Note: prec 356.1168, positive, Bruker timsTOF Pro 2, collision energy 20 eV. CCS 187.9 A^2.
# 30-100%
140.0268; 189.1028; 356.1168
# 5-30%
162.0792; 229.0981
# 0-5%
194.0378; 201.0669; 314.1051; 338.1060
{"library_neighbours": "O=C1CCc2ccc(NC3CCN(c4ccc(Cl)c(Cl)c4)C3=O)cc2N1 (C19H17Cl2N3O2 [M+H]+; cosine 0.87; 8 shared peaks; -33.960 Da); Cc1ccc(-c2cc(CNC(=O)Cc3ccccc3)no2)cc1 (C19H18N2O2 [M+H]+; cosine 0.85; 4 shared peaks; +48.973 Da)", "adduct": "[M+H]+", "neutral_mass": "355.1088", "formula": "C19H18ClN3O2", "smiles": "C1CC(=O)Nc2cc(NC3CCN(c4ccccc4Cl)C3=O)ccc21"}
